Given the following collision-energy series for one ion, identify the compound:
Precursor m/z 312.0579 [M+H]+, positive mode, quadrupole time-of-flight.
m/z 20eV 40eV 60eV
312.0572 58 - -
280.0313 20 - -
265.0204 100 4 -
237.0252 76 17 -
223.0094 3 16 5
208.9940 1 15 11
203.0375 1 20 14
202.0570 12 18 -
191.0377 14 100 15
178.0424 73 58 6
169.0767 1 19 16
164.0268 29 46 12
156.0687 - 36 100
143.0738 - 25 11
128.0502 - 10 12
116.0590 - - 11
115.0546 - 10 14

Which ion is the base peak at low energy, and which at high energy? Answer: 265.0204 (C12H10ClN2OS+) and 156.0687 (C10H8N2+), respectively.
- Assign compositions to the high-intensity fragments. 280.0313 C12H11ClN3OS+; 265.0204 C12H10ClN2OS+; 237.0252 C11H10ClN2S+; 223.0094 C10H8ClN2S+; 208.9940 C9H6ClN2S+; 191.0377 C10H8ClN2+; 156.0687 C10H8N2+
- Proposed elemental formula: C13H14ClN3O2S
- Can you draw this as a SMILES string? CONC(=O)CSc1nccn1-c1cccc(Cl)c1C
- Which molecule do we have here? 2-{[1-(3-chloro-2-methylphenyl)-1H-imidazol-2-yl]sulfanyl}-N-methoxyacetamide
